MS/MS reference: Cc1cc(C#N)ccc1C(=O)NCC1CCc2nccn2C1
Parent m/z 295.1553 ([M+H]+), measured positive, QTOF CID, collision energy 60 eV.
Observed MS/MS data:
(81.0454 100)
(82.0529 54)
(89.0392 427)
(95.0609 41)
(106.0534 48)
(107.0609 50)
(116.0500 1000)
(119.0609 156)
(121.0767 276)
(133.0769 49)
(135.0923 62)
(144.0458 273)
CCS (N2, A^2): 177.6
